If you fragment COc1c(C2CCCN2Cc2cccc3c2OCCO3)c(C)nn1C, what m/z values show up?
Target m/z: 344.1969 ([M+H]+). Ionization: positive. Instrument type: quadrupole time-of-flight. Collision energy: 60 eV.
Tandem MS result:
+++, over 30%:
77.039 [C6H5+], 105.034 [C7H5O+], 149.060 [C9H9O2+]
++, 5 to 30%:
91.054 [C7H7+], 93.070 [C7H9+], 103.054 [C8H7+], 107.049 [C7H7O+], 121.067 [C8H9O+], 123.044 [C7H7O2+], 131.049 [C9H7O+], 149.072 [C8H9N2O+], 163.086 [C9H11N2O+]
Collision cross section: 175.4
